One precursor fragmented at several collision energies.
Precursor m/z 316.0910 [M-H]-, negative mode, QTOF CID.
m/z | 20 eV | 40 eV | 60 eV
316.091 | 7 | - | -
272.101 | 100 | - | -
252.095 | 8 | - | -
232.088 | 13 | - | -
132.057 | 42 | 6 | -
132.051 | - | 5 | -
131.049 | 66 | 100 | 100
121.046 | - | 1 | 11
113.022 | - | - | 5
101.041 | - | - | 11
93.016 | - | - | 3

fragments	272.101 C15H12F2N3-; 232.088 C15H10N3-; 132.057 C7H6N3-; 121.046 C8H6F-
formula	C16H13F2N3O2
smiles	O=C(O)c1n[nH]c2ccc(NCc3ccc(C(F)F)cc3)cc12
